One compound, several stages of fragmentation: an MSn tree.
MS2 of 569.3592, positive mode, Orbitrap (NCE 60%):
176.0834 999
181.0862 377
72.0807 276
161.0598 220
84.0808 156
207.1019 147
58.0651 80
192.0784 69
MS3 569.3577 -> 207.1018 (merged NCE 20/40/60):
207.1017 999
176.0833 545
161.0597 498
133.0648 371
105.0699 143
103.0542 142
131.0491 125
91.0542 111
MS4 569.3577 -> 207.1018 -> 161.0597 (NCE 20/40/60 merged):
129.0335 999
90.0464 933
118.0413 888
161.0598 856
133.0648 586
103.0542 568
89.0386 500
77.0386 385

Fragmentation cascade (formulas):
C33H49N2O6+ -(C21H34N2O3)-> C12H15O3+ -(C2H6O)-> C10H9O2+
ADDUCT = [M+H]+
FORMULA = C33H48N2O6
SMILES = O(C)c1c(OC)cc(C=CCCCN2CCCN(CCCC=Cc3cc(OC)c(OC)c(OC)c3)CC2)cc1OC
